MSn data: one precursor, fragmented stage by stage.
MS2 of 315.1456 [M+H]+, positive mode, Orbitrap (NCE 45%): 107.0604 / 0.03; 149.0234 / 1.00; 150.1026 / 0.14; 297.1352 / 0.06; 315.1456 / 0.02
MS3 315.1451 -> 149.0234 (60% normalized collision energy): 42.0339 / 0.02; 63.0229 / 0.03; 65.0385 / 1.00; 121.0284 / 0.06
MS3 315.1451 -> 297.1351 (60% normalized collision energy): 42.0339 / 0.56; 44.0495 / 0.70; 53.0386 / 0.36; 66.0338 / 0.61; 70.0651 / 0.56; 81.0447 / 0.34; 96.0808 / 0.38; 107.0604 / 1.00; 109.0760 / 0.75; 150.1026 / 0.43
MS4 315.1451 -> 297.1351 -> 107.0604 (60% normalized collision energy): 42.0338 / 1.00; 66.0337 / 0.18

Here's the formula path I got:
C16H19N4O3+ -(C8H14N4)-> C8H5O3+
C16H19N4O3+ -(H2O)-> C16H17N4O2+ -(C10H10N2O2)-> C6H7N2+
- What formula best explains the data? C16H18N4O3
- Best-matching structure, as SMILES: Cc1cc(N(C)C)nc(CNC(=O)c2ccc3c(c2)OCO3)n1
